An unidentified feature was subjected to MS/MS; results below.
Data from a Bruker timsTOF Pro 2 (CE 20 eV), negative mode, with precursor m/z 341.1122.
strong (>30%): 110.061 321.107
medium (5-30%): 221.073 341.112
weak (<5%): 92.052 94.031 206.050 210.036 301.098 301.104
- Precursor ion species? [M-H]-
- Detected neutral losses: FH (hydrogen fluoride) to 321.107
- Molecular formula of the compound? C16H17F3N2O3
- Any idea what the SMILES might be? COc1ccc(C(NC(=O)N(C)Cc2ccco2)C(F)F)cc1F
- Proper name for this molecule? 1-[2,2-difluoro-1-(3-fluoro-4-methoxyphenyl)ethyl]-3-[(furan-2-yl)methyl]-3-methylurea
